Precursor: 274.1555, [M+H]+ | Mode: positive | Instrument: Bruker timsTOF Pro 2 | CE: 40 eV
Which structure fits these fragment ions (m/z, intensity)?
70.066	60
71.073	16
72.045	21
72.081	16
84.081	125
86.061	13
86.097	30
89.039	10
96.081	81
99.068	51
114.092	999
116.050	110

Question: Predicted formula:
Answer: C15H19N3O2
Question: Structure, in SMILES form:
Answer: N(Cc1cccc(C#N)c1)C(=O)CN1CCOC(C)C1
